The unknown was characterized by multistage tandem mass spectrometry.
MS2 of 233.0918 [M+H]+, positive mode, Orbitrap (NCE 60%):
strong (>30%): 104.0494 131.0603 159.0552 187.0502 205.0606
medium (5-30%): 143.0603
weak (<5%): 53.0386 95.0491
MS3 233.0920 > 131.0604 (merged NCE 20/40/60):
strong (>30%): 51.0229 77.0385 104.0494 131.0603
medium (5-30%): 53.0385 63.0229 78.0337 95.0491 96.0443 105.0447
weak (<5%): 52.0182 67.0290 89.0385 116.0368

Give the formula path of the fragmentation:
C12H13N2O3+ -(C4H6O3)-> C8H7N2+
Formula: C12H12N2O3
Class: Diazanaphthalenes / Naphthyridines
Smiles: CCn1cc(C(=O)O)c(=O)c2ccc(C)nc21
Name: nalidixic acid
